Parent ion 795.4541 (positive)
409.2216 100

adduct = [2M+Na]+
formula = C21H30N4O3
rdbe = 9
instrument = Bruker timsTOF Pro 2
collision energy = 40 eV
ccs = 262.5
